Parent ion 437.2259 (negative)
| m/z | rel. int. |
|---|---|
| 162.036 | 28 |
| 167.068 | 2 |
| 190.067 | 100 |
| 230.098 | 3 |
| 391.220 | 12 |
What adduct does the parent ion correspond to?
[M+HCOO]-
Candidate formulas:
C22H30F2N2O2 (+0.4 ppm), C24H37ClS (-7.0 ppm), C19H34ClFN2O3 (+8.9 ppm); 50 CHNOPSFCl formulas within 10 ppm
Anyone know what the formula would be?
C22H30F2N2O2
Fragment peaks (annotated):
391.220 C22H29F2N2O2-; 190.067 C11H9FNO-; 162.036 C9H5FNO-
Structural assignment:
C1(C(=O)N2CCC(C(=O)NC(C)C(C)C)CC2)(c2ccc(F)cc2F)CCC1
Instrument:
Bruker timsTOF Pro 2
Energy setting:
40 eV
CCS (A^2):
206.4
